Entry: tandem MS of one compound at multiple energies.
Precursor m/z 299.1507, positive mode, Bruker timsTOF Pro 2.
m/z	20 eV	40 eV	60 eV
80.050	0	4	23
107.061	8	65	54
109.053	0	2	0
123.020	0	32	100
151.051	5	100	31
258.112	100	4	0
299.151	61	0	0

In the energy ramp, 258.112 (C13H14N4O2+) starts as the base peak and 123.020 (C5H3N2O2+) ends as it.
Question: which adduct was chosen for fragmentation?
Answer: [M+H]+
Question: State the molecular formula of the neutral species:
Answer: C16H18N4O2
Question: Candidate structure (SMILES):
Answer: C=CCC(NC(=O)c1cnn2c1OCCC2)c1ccncc1
